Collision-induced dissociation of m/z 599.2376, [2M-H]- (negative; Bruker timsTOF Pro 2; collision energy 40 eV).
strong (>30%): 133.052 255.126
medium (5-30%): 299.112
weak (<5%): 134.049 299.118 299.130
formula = C15H16N4O3
groups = carboxylic acid, amide, benzene ring
smiles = O=C(O)C1(C(=O)Nc2ccc3[nH]nnc3c2)CC2(CCC2)C1
